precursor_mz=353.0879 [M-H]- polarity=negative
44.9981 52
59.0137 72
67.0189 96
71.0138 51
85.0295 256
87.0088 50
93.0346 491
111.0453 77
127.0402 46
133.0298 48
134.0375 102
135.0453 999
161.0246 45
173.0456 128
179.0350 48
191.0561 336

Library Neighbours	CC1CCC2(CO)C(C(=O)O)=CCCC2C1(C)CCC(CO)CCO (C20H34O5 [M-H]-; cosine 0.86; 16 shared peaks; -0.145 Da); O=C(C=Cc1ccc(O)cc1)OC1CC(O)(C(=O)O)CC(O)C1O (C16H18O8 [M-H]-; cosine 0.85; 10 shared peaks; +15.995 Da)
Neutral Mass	354.0951
Candidate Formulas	C16H18O9 (+0.3 ppm), C12H20ClF5N2S (-1.2 ppm), C11H18F4O8 (+3.9 ppm); 56 CHNOPSFCl formulas within 5 ppm
Formula	C16H18O9
Diagnostic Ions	191.0561 = quinate; 59.0137 = acetate or sugar cross-ring ion
Np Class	Shikimates and Phenylpropanoids > Phenylpropanoids (C6-C3)
Smiles	O=C(C=Cc1ccc(O)c(O)c1)OC1C(O)CC(O)(C(=O)O)CC1O
Reported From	Prunus domestica, Morus alba, Cynara cardunculus, Coffea canephora and 22 more
Instrument	Orbitrap ID-X
Collision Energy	NCE 60%
